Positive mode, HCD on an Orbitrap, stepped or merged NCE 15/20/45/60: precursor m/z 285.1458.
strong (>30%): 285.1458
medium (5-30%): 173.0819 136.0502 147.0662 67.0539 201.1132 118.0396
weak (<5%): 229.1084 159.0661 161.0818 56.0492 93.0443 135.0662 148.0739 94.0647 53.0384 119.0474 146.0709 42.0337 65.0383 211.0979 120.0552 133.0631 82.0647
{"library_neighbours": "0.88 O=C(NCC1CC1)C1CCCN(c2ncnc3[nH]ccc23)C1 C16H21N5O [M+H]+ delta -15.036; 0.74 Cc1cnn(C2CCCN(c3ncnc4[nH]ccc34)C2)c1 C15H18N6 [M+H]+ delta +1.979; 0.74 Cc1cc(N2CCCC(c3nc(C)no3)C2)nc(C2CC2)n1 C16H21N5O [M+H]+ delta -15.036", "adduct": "[M+H]+", "neutral_mass": "284.1386", "formula": "C14H16N6O", "fragments": "201.1132 C11H13N4+; 173.0819 C9H9N4+; 147.0662 C7H7N4+; 136.0502 C6H6N3O+; 67.0539 C5H7+", "smiles": "Cc1noc(C2CCCN(c3ncnc4[nH]ccc34)C2)n1"}
